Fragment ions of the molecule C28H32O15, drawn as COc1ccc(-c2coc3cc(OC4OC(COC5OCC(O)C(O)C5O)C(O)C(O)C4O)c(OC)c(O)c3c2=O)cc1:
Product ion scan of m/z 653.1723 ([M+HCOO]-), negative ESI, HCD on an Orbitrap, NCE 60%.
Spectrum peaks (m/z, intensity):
mz = 283.025 297.041 298.048 313.072
rel_int = 12 2 100 10
